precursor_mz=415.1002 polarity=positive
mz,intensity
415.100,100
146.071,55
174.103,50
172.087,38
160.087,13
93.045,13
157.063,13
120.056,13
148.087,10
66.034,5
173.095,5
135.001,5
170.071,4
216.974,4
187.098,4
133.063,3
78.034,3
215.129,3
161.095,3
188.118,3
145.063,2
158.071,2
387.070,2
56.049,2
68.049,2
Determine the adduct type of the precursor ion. [M+H]+
Anyone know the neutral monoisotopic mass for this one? 414.0933
Which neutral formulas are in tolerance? C18H18N6O2S2 (-0.8 ppm), C12H25F2O9PS (+1.0 ppm), C11H23F4N4O2PS2 (-1.7 ppm), C15H19FN6O3S2 (-3.6 ppm), C10H16F6N6O3S (+4.9 ppm); 130 CHNOPSFCl formulas within 5 ppm
What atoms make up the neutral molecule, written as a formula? C18H18N6O2S2
Elucidated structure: CCn1c(C2CCN(S(=O)(=O)c3cccc4nsnc34)C2)nc2cccnc21
Which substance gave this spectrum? 4-[(3-{3-ETHYL-3H-IMIDAZO[4,5-B]PYRIDIN-2-YL}PYRROLIDIN-1-YL)SULFONYL]-2,1,3-BENZOTHIADIAZOLE
Instrument: Orbitrap ID-X, MSn scans merged into one pseudo-MS2
Collision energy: stepped or merged NCE 20/40/60
